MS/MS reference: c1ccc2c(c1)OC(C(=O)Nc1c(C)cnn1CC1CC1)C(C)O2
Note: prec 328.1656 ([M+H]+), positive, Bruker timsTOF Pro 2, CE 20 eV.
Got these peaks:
Major (over 30%):
274.119 [C14H16N3O3+] 328.166 [C18H22N3O3+]
Moderate (5 to 30%):
149.060 [C9H9O2+] 203.107 220.145 [C12H18N3O+] 286.120 [C15H16N3O3+]
Minor (up to 5%):
98.072 [C4H8N3+] 166.098 [C8H12N3O+]
